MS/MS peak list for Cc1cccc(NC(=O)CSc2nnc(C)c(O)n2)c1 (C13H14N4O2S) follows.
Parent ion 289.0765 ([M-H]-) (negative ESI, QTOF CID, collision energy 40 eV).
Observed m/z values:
97.970 , 6; 110.035 , 2 (C4H4N3O-); 126.031 , 2; 131.061 , 100; 140.977 , 3; 142.008 , 54 (C4H4N3OS-); 156.024 , 16 (C5H6N3OS-); 182.003 , 5 (C6H4N3O2S-); 215.094 , 60
Ion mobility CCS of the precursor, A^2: 175.4
